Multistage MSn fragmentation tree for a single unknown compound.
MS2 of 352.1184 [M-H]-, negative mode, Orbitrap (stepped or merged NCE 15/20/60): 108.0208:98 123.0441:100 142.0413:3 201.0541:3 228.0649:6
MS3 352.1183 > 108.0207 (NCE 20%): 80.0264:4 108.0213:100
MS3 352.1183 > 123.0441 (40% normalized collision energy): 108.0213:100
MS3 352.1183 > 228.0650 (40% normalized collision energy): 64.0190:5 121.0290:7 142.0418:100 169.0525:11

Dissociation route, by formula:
C20H18NO5- -(C14H14NO3)-> C6H4O2-
C20H18NO5- -(C7H8O2)-> C13H10NO3-
- Which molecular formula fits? C20H19NO5
- Deduced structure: C(=O)(OC)c1ccc(C(=O)NCC#CCOc2ccccc2OC)cc1
